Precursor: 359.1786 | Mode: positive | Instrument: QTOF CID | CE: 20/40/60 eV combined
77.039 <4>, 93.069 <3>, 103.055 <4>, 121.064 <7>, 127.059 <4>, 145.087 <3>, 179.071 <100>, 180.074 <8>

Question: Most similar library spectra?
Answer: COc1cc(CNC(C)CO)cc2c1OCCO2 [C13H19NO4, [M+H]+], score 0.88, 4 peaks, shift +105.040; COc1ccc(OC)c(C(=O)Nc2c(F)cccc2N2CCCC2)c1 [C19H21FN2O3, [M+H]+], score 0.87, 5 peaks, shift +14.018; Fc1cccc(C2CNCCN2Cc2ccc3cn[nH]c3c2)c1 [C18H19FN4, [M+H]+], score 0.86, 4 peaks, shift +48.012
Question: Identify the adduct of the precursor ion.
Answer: [M+NH4]+
Question: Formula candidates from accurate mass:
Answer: C17H21F2NO4 (+2.7 ppm), C10H24FN7OS2 (-5.9 ppm), C12H19F4N5O2 (-8.0 ppm); 50 CHNOPSFCl formulas within 10 ppm
Question: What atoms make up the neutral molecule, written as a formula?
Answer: C17H21F2NO4
Question: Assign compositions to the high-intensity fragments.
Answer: 179.071 C10H11O3+; 121.064 C8H9O+; 103.055 C8H7+
Question: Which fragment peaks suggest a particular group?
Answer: 77.039 = phenyl
Question: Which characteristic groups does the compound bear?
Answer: carboxylic acid; amide; benzene ring
Question: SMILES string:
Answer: c1cc(C(C)NC(=O)C2CCC(F)(F)CC2)ccc1OCC(=O)O
